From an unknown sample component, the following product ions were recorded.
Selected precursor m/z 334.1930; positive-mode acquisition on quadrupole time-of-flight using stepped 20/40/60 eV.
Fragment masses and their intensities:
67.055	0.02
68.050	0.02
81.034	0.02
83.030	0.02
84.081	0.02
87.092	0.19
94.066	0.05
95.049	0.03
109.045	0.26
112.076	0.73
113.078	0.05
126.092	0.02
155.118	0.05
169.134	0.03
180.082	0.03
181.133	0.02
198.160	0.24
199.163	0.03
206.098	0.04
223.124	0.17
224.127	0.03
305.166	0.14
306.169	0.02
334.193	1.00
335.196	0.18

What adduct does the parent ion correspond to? [M+H]+. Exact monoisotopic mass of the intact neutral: 333.1853. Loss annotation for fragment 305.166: CH3N. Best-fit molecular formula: C18H24FN3O2. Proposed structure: O=C1CCC(N2CCN(C(=O)Cc3cccc(F)c3)CC2)CCN1.
